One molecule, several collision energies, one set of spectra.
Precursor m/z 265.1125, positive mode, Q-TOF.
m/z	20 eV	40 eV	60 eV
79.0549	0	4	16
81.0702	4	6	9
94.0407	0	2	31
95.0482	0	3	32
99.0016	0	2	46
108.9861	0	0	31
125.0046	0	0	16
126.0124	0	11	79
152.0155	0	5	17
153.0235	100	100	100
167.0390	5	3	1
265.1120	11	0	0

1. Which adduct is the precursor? [M+H]+
2. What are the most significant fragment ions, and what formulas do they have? 153.0235 C5H5N4S+, 95.0482 C6H7O+, 79.0549 C6H7+
3. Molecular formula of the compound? C12H16N4OS
4. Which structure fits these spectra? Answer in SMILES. COCC1(CSc2nc3ncncc3[nH]2)CCC1
